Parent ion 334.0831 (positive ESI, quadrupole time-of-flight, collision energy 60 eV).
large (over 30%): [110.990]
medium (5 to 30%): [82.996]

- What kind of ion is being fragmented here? [M+H]+
- Give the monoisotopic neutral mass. 333.0747
- Deduce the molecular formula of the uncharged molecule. C16H13F2N3OS
- Functional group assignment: amide; aniline nitrogen; nitrile; benzene ring; piperazine; thiophene; aryl fluoride
- Identify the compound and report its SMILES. N#Cc1cc(F)c(N2CCN(C(=O)c3ccsc3)CC2)c(F)c1
